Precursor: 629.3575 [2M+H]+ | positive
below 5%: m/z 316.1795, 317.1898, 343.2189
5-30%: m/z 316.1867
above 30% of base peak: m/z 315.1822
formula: C17H22N4O2
fragments: 315.1822 C17H23N4O2+
instrument: Bruker timsTOF Pro 2
collision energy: 20 eV
ccs: 252.9
